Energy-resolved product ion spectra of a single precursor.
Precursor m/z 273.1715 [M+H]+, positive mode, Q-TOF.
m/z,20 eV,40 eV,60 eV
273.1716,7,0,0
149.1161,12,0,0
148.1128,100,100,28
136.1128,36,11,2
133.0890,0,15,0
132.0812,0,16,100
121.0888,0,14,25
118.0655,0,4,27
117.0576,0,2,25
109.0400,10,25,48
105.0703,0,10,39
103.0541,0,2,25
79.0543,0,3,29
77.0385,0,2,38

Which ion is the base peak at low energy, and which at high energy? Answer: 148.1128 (C10H14N+) and 132.0812 (C9H10N+), respectively.
- Determine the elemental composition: C15H20N4O
- Structural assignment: Cc1ccc(CNC(=O)c2cnn(C)c2)c(N(C)C)c1
